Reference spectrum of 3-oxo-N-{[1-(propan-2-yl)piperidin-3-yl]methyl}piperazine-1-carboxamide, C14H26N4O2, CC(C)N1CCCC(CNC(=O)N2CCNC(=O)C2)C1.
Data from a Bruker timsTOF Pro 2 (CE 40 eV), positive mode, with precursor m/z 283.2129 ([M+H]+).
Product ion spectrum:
81.0709; 3 C6H9+ | 96.0815; 25 C6H10N+ |
98.0971; 21 C6H12N+ | 99.0560; 20 C4H7N2O+ |
138.1284; 5 C9H16N+ | 140.1439; 5 C9H18N+ |
141.1029; 100 C7H13N2O+ | 183.1498; 82 C10H19N2O+
Ion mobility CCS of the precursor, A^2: 164.1
